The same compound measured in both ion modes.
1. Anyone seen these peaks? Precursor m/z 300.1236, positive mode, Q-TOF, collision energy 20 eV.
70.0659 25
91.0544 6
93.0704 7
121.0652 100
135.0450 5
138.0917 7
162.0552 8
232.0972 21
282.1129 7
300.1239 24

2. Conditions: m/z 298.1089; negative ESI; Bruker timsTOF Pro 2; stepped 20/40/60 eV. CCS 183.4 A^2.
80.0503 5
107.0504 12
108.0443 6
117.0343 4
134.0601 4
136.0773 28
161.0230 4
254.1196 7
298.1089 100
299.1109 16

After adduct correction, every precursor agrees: 299.1163 from 300.1236 as [M+H]+; 299.1162 from 298.1089 as [M-H]-.
Which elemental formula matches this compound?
C17H17NO4
Note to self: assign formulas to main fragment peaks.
from the [M-H]- precursor, 254.1196 C16H16NO2-, 136.0773 C8H10NO-, 108.0443 C6H6NO-, 107.0504 C7H7O-, 80.0503 C5H6N-
Which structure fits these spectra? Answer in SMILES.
O=C(O)c1cccc(CC(=O)N2CCCC2c2ccco2)c1
